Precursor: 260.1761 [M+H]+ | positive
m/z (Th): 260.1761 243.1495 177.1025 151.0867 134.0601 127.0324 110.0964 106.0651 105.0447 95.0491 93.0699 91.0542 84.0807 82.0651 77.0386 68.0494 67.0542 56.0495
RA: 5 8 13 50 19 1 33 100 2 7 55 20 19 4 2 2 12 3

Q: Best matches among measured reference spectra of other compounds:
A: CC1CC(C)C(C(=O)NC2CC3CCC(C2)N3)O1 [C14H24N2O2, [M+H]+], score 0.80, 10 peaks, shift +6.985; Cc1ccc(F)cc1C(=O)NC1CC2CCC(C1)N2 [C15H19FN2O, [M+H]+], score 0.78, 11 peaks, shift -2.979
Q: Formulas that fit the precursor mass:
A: C15H21N3O (+1.4 ppm), C12H22FN3O2 (-3.0 ppm), C13H26NO2P (-5.0 ppm)
Q: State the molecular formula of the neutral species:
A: C15H21N3O
Q: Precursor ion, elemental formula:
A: C15H22N3O+
Q: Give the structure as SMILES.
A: c1(CCC(=O)NC2CC3CCC(C2)N3)ccncc1
Q: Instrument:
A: Orbitrap ID-X
Q: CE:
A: NCE 45
